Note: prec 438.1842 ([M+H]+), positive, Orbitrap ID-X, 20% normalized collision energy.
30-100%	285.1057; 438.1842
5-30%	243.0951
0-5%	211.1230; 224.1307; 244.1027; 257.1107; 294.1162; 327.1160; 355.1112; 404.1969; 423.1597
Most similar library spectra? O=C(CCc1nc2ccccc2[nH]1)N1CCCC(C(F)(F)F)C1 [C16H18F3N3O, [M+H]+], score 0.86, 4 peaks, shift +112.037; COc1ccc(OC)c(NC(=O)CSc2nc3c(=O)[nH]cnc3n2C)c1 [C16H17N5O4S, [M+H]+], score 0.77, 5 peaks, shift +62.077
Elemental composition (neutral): C24H27N3O3S
SMILES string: COc1ccc(OC)c(NC(=O)CSC2=NC3(CCCC3)N=C2c2ccc(C)cc2)c1
